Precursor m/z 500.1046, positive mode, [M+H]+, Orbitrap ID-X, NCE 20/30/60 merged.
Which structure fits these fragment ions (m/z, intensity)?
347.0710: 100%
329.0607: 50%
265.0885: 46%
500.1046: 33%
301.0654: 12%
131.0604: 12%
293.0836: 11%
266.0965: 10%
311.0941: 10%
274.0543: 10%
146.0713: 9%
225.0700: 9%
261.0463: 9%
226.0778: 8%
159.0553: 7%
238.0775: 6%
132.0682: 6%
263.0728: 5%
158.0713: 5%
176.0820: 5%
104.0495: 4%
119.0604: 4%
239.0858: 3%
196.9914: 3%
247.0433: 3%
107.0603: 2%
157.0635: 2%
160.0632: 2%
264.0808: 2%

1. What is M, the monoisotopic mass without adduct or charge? 499.0978
2. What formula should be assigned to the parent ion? C24H21Cl2FN5O2+
3. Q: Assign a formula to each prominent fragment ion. 301.0654 C15H11ClFN4+, 293.0836 C16H10FN4O+, 265.0885 C15H10FN4+, 263.0728 C15H8FN4+, 158.0713 C9H8N3+, 119.0604 C7H7N2+, 104.0495 C7H6N+
4. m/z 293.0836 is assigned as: C16H10FN4O+
5. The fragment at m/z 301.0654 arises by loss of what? C9H10ClNO2
6. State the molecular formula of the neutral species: C24H20Cl2FN5O2
7. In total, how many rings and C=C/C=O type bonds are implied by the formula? 16
8. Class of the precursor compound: Organic acids and derivatives > Carboxylic acids and derivatives > Carboxylic acid derivatives
9. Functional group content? amide; alcohol; aniline nitrogen; benzene ring; pyrimidine; aryl fluoride; aryl chloride
10. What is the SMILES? Cc1cnc(Nc2ccc(F)cc2Cl)nc1-c1c[nH]c(C(=O)NC(CO)c2cccc(Cl)c2)c1
11. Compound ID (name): VX-11e
